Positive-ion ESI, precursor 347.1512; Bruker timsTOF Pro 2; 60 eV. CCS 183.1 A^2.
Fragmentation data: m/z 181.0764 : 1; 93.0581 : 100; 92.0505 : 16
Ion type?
[M+H]+
Best-fit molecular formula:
C20H18N4O2
Main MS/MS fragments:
93.0581 C6H7N+, 92.0505 C6H6N+
Functional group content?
nitrile; benzene ring; pyridine
Q: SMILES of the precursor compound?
N#CC1(c2nc(-c3ccccc3OCc3ccncc3)no2)CCCC1
Name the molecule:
1-(3-{2-[(pyridin-4-yl)methoxy]phenyl}-1,2,4-oxadiazol-5-yl)cyclopentane-1-carbonitrile
